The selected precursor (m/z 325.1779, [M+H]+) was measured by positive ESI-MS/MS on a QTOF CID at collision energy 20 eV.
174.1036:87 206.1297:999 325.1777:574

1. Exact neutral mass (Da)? 324.1699
2. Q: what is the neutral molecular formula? C17H20N6O
3. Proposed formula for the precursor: C17H21N6O+
4. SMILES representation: COC1CC(CNc2ccc(C#N)nc2)N(c2cc(C)ncn2)C1
5. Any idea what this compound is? 5-({[(2S,4S)-4-methoxy-1-(6-methylpyrimidin-4-yl)pyrrolidin-2-yl]methyl}amino)pyridine-2-carbonitrile
